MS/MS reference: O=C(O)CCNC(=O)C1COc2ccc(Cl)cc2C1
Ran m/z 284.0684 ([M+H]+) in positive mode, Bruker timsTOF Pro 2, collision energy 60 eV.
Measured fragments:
dominant: 103.055 [C8H7+]	131.049 [C9H7O+]
intermediate: 77.040 [C6H5+]	132.057	139.032 [C8H8Cl+]
minor: 111.000 [C6H4Cl+]	125.016 [C7H6Cl+]
Collision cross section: 161.0
